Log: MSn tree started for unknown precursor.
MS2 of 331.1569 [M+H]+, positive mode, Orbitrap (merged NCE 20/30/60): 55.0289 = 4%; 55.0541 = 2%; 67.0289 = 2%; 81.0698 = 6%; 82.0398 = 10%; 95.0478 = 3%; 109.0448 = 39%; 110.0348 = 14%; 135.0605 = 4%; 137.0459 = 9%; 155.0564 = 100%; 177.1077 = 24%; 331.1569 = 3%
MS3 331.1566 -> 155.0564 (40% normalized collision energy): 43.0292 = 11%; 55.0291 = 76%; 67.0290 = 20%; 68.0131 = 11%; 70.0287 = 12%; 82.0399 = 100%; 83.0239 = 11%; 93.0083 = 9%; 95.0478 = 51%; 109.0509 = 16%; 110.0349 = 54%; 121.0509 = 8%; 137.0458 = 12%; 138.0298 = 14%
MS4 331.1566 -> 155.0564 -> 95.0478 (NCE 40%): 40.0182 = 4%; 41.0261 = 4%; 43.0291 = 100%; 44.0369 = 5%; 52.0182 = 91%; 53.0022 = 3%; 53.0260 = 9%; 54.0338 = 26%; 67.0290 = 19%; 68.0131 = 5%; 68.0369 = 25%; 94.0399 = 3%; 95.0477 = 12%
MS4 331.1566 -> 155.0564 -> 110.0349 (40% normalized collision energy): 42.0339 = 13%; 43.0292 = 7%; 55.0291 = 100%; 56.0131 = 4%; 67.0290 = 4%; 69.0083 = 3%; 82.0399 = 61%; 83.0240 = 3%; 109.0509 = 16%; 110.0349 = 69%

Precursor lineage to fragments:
C17H20FN4O2+ -(C12H13F)-> C5H7N4O2+ -(CH2NO2)-> C4H5N3+
C17H20FN4O2+ -(C12H13F)-> C5H7N4O2+ -(CH3NO)-> C4H4N3O+
{"formula": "C17H19FN4O2", "smiles": "O=C(NO)c1cnc(NC2(c3cccc(F)c3)CCCCC2)nc1"}
